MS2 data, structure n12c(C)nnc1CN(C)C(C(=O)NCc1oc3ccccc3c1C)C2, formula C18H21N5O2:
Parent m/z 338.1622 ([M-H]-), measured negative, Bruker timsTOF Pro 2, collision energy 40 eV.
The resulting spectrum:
"m/z (Th)","norm. int.","ion"
"95.049","100",""
"96.057","17","C4H6N3-"
"107.037","33","C4H3N4-"
"108.044","7","C6H6NO-"
"123.067","90","C5H7N4-"
"125.083","34","C5H9N4-"
"131.050","8","C9H7O-"
"133.066","26","C9H9O-"
"137.083","6","C6H9N4-"
"151.099","74","C7H11N4-"
"160.077","20","C10H10NO-"
"243.114","7","C14H15N2O2-"
Collision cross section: 185.7
